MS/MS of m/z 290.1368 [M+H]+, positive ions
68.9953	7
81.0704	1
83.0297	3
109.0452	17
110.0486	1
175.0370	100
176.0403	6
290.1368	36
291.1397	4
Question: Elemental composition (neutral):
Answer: C14H18F3NO2
Question: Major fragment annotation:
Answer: 175.0370 C8H6F3O+; 68.9953 CF3+
Question: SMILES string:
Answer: C1CC(CO)CC1NCc1ccc(OC(F)(F)F)cc1
Question: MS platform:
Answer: Bruker timsTOF Pro 2
Question: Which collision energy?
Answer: 20/40/60 eV combined
Question: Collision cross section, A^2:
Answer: 166.7
